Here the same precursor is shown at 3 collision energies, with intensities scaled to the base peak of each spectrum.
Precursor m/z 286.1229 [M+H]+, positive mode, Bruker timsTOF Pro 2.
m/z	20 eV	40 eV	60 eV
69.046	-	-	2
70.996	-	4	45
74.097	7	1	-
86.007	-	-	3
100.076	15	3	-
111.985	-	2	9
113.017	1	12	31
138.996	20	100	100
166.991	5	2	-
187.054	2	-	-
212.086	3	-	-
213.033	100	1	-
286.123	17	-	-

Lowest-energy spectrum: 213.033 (C8H9N2O3S+) on top. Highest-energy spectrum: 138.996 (C5H3N2OS+) on top.
Fragments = 213.033 C8H9N2O3S+, 138.996 C5H3N2OS+, 113.017 C4H5N2S+, 100.076 C5H10NO+
Formula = C12H19N3O3S
Smiles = CCOC(=O)Cc1csc(NC(=O)N(C)C(C)C)n1
Name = ethyl 2-(2-{[methyl(propan-2-yl)carbamoyl]amino}-1,3-thiazol-4-yl)acetate
